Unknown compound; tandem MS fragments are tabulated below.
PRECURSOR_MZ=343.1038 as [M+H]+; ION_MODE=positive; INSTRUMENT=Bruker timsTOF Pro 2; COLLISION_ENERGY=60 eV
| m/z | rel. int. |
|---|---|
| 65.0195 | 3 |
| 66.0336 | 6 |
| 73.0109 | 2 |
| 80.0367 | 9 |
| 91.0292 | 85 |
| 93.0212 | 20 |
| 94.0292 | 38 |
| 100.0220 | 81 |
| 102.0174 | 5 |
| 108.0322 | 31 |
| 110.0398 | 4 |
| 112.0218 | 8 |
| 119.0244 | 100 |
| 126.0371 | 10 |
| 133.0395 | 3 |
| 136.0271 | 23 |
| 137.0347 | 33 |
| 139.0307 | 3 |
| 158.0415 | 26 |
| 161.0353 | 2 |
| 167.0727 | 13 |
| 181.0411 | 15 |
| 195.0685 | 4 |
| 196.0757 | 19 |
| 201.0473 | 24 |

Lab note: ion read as [M+H]+, so M = 343.1038 - 1.0073 = 342.0965 Da.
Of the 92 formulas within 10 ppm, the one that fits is C14H16F2N4O2S (+0.9 ppm, RDBE 8).
The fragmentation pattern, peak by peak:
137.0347 C6H5N2O2+, loss of C8H12F2N2S
119.0244 C6H3N2O+, loss of C8H14F2N2OS
100.0220 C4H6NS+, loss of C10H11F2N3O2
94.0292 C5H4NO+, loss of C9H13F2N3OS
91.0292 C5H3N2+, loss of C9H14F2N2O2S
The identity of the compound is CN(CCc1nccs1)C(=O)Nc1cccc(OCC(F)F)n1, formula C14H16F2N4O2S.
